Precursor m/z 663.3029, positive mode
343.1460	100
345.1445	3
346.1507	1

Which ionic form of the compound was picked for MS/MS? [2M+Na]+
Anyone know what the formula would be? C17H24N2O2S
How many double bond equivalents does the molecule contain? 7
Instrument: Bruker timsTOF Pro 2
CE: 20 eV
CCS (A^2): 260.3
